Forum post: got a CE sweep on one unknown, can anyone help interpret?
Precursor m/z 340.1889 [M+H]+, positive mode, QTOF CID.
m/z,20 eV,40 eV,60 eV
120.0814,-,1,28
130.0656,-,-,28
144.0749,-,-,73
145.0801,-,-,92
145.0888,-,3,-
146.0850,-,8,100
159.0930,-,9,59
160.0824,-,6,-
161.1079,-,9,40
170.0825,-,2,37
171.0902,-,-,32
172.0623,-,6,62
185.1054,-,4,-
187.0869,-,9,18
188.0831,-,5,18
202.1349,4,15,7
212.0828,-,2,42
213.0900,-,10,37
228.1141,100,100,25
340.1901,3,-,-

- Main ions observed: 228.1141 C13H14N3O+; 212.0828 C12H10N3O+; 202.1349 C12H16N3+; 170.0825 C11H10N2+
- State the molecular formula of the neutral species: C17H21N7O
- Annotated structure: Cc1cc(C)cc(-n2nc(C)cc2NC(=O)NC(C)c2nc[nH]n2)c1
